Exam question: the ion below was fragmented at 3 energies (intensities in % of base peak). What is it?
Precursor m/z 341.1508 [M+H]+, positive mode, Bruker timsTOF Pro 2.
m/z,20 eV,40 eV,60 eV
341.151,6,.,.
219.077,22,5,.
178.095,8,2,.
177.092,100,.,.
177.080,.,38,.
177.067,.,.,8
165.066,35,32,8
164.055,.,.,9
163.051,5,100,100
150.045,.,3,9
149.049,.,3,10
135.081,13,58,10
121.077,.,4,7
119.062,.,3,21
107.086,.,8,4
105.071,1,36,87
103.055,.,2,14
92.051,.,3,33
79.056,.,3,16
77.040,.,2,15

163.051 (C8H7N2O2+) becomes the base peak at high energy, while 177.092 (C11H13O2+) holds that role at low energy.
Question: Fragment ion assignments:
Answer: 219.077 C11H11N2O3+; 177.092 C11H13O2+; 177.080 C10H11NO2+; 165.066 C8H9N2O2+; 163.051 C8H7N2O2+; 149.049 C8H7NO2+; 135.081 C9H11O+; 119.062 C7H7N2+
Question: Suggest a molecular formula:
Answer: C19H20N2O4
Question: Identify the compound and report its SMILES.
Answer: Cc1cccc(OCCC(=O)Nc2ccc3c(c2)oc(=O)n3C)c1C
Question: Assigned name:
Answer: 3-(2,3-dimethylphenoxy)-N-(3-methyl-2-oxo-2,3-dihydro-1,3-benzoxazol-6-yl)propanamide
